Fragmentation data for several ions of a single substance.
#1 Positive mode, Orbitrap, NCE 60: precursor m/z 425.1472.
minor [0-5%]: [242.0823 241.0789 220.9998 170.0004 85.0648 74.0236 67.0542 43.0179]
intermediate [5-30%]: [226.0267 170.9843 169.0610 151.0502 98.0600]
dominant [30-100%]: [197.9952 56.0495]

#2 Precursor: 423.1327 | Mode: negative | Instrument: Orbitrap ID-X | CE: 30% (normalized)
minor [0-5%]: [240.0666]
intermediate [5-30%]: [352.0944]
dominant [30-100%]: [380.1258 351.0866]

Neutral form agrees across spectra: 424.1399 from 425.1472 as [M+H]+; 424.1400 from 423.1327 as [M-H]-.
1. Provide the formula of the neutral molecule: C20H25ClN2O6
2. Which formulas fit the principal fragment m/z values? from the [M-H]- precursor, 380.1258 C19H23ClNO5-; 352.0944 C17H19ClNO5-
3. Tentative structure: CCOc1cc(C2NC(=O)N(C)C(C)=C2C(=O)OCC2CCCO2)cc(Cl)c1O
